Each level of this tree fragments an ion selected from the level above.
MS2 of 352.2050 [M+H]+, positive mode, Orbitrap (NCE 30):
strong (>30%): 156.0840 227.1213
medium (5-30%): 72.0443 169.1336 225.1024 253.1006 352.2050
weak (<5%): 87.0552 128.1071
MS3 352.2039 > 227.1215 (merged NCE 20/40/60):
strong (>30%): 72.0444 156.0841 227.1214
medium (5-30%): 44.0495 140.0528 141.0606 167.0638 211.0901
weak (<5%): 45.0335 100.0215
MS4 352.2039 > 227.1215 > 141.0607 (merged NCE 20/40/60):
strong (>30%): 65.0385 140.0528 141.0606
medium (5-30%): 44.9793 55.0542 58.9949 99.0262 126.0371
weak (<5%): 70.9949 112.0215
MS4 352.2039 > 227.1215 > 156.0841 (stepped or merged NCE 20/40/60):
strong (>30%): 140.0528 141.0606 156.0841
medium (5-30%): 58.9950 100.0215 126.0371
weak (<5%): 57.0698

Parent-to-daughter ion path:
C18H30N3O2S+ -(C7H11NO)-> C11H19N2OS+ -(C4H8NO)-> C7H11NS+
C18H30N3O2S+ -(C7H11NO)-> C11H19N2OS+ -(C3H5NO)-> C8H14NS+
{"formula": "C18H29N3O2S", "smiles": "CC(C)(C)c1csc(C2CN(C(=O)NC3CCCCC3)CCO2)n1"}
